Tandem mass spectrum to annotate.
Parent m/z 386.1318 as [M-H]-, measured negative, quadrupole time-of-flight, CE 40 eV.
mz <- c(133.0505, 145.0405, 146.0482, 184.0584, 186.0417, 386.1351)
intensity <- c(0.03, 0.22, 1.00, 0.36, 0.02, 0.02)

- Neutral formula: C20H19F2N3O3
- What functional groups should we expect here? lactam, aniline nitrogen, benzene ring
- Best-matching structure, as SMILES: O=C1Cc2cc(NC3CCCN(c4ccc(OC(F)F)cc4)C3=O)ccc2N1
- Which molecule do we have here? 5-({1-[4-(difluoromethoxy)phenyl]-2-oxopiperidin-3-yl}amino)-2,3-dihydro-1H-indol-2-one
